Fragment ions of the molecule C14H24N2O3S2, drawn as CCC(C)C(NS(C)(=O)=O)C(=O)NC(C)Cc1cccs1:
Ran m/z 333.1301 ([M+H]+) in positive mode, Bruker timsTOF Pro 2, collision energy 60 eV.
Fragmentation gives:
strong (>30%): 97.011 [C5H5S+]
medium (5-30%): 125.043 [C7H9S+] 91.055 86.097 [C5H12N+] 108.012 [C2H6NO2S+] 99.007
weak (<5%): 81.070 [C6H9+] 69.070 [C5H9+]
Ion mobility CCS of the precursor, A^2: 171.2
